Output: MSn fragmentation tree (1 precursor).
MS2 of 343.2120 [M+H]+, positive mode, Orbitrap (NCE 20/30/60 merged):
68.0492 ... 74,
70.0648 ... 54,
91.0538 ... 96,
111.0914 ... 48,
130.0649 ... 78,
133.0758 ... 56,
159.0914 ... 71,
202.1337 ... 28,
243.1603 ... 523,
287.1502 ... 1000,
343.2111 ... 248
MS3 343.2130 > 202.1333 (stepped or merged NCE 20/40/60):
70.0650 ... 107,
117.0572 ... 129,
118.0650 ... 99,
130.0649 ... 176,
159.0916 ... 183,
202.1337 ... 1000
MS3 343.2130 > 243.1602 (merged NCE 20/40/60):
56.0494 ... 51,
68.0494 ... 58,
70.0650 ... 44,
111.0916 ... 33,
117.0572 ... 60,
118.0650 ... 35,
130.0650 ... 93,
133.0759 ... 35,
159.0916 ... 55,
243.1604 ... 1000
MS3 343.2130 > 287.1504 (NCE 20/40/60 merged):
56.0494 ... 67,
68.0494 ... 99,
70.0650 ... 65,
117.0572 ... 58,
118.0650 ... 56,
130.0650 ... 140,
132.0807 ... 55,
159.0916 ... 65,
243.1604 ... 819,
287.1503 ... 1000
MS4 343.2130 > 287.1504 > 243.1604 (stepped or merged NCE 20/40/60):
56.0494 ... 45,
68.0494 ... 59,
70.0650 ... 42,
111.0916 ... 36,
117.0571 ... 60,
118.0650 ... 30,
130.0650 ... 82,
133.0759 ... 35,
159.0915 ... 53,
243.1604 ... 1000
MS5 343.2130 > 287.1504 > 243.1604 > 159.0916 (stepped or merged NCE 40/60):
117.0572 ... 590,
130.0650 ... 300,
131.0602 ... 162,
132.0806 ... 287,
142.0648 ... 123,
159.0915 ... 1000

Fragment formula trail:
C19H27N4O2+ -(C7H11NO2)-> C12H16N3+
C19H27N4O2+ -(C5H8O2)-> C14H19N4+
C19H27N4O2+ -(C4H8)-> C15H19N4O2+ -(CO2)-> C14H19N4+ -(C4H8N2)-> C10H11N2+
1. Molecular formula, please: C19H26N4O2
2. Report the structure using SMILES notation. Cc1cc(N2CCN(C(=O)OC(C)(C)C)CC2)n(-c2ccccc2)n1
